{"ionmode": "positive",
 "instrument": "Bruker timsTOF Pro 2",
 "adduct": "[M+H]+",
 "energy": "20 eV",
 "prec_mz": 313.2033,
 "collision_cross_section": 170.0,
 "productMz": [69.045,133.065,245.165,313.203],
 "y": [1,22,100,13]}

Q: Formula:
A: C18H24N4O
Q: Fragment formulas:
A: 245.165 C15H21N2O+, 133.065 C9H9O+
Q: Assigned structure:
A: CCN1CCN(C(=O)c2c(C)cccc2C)CC1c1ncc[nH]1
Q: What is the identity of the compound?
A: 4-(2,6-dimethylbenzoyl)-1-ethyl-2-(1H-imidazol-2-yl)piperazine
